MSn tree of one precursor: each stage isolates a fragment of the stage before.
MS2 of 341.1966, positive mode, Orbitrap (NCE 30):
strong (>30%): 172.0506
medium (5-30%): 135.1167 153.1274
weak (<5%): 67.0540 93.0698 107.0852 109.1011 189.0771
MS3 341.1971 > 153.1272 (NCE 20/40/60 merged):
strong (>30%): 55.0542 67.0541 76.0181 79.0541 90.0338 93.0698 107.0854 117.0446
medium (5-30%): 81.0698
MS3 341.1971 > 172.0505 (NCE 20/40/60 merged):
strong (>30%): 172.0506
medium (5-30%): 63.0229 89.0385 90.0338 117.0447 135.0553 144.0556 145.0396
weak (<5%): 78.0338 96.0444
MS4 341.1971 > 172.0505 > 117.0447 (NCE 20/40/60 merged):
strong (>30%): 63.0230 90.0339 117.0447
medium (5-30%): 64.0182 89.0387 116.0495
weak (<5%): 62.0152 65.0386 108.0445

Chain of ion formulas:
C19H25N4O2+ -(C9H8N4O)-> C10H17O+
C19H25N4O2+ -(C10H19NO)-> C9H6N3O+ -(C2HNO)-> C7H5N2+
Q: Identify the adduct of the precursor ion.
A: [M+H]+
Q: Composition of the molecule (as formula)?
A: C19H24N4O2
Q: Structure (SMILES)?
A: O=C(NC1CCOC2(CCCCC2)C1)c1cccnc1-n1cccn1
